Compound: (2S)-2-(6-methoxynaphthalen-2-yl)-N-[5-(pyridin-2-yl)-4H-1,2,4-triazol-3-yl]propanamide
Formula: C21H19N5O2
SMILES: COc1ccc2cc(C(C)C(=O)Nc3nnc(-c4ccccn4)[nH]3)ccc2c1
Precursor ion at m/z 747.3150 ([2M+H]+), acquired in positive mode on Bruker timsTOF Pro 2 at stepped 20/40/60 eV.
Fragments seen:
s, 30-100% at m/z 374.163.
m, 5-30% at m/z 162.078 185.097.
CCS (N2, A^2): 261.5
